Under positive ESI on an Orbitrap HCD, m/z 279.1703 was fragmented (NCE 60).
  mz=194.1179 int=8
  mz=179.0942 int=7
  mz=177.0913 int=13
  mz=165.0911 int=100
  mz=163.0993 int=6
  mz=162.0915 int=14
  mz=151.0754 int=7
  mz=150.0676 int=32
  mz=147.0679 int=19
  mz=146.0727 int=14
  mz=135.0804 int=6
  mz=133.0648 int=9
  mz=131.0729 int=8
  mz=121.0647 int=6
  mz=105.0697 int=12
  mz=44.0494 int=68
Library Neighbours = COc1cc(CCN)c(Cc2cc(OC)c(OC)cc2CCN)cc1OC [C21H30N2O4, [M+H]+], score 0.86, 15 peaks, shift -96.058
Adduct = [M+H]+
Candidate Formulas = C15H22N2O3 (-0.1 ppm), C13H24F2N2S (+0.7 ppm), C8H22N8OS (-2.5 ppm), C9H23N6O2P (+3.6 ppm); 6 CHNOPSFCl formulas within 5 ppm
Formula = C15H22N2O3
Fragments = 165.0911 C10H13O2+; 150.0676 C9H10O2+; 147.0679 C9H9NO+; 146.0727 C10H10O+; 44.0494 C2H6N+
Smiles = CNCCC(=O)N1CCc2cc(OC)c(OC)cc2C1
